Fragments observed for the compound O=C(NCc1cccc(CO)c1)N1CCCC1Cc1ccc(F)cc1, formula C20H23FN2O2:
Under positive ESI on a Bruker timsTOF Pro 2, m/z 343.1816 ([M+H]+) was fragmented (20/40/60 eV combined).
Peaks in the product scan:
-----
325.172, 1.00
109.045, 0.16
282.166, 0.16
121.065, 0.13
343.182, 0.12
105.070, 0.11
146.059, 0.10
135.062, 0.08
-----
